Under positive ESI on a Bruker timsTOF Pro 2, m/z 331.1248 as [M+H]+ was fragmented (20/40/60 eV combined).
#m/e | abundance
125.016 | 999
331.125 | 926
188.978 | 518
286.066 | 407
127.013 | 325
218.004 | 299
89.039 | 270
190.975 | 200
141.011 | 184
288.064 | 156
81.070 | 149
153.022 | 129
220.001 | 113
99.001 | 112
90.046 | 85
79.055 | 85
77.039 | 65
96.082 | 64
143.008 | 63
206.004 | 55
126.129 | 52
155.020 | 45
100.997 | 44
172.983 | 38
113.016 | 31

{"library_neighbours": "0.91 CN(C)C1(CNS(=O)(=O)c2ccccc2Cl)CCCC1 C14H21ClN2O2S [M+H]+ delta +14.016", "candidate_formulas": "C15H23ClN2O2S (+2.0 ppm), C11H13F3N8O (+3.3 ppm), C9H19FN4O8 (-3.5 ppm), C21H18N2S (-4.7 ppm), C11H21F2N2O5P (+5.8 ppm); 66 CHNOPSFCl formulas within 10 ppm", "formula": "C15H23ClN2O2S", "diagnostic_ions": "77.039 = phenyl", "smiles": "Cc1ccc(S(=O)(=O)NCC2(N(C)C)CCCC2)c(Cl)c1"}
